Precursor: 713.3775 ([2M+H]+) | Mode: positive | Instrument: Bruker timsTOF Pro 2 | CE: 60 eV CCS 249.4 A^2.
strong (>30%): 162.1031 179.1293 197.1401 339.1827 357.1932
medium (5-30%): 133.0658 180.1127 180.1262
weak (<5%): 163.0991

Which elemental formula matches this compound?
C19H24N4O3
Assign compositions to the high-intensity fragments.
357.1932 C19H25N4O3+; 339.1827 C19H23N4O2+; 197.1401 C9H17N4O+; 179.1293 C9H15N4+; 162.1031 C9H12N3+
Molecular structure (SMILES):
Cn1cnnc1C1CC(O)C(CNC(=O)Cc2ccc3c(c2)CCO3)C1
